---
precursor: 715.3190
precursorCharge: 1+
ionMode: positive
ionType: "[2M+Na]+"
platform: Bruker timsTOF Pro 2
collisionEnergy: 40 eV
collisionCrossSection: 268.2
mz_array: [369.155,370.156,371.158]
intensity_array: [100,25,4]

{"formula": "C17H22N4O4"}
